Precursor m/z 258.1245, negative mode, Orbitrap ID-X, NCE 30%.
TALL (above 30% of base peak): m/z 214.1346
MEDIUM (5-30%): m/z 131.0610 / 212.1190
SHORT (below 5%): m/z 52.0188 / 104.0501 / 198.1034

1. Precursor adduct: [M-H]-
2. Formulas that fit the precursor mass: C14H17N3O2 (-1.2 ppm), C6H19ClFN7O (-2.3 ppm), C9H20F3N3S (-4.7 ppm), C7H14FN9O (+4.8 ppm); 8 CHNOPSFCl formulas within 5 ppm
3. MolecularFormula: C14H17N3O2
4. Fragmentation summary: 214.1346 C13H16N3-; 212.1190 C13H14N3-; 131.0610 C8H7N2-
5. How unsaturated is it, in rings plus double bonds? 8
6. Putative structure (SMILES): CC(C)(C)c1cc(C(=O)O)nn1Cc1cccnc1
